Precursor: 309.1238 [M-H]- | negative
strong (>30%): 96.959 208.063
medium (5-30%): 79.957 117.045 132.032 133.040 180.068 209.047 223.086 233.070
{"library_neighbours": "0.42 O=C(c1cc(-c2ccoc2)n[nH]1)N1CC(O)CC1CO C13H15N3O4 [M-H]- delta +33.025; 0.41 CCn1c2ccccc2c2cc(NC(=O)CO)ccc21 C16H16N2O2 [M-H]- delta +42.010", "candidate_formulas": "C16H20F2N2S (-1.4 ppm), C18H18N2O3 (-2.1 ppm), C10H20ClFN6O2 (-3.1 ppm); 21 CHNOPSFCl formulas within 5 ppm", "formula": "C18H18N2O3", "precursor_ion": "C18H17N2O3-", "fragments": "233.070 C15H9N2O-, 223.086 C14H11N2O-, 208.063 C13H8N2O-, 132.032 C7H4N2O-, 117.045 C7H5N2-", "smiles": "COc1cccc(C(=O)N2c3ccccc3NC(=O)CC2C)c1", "instrument": "Orbitrap ID-X", "collision_energy": "NCE 60"}
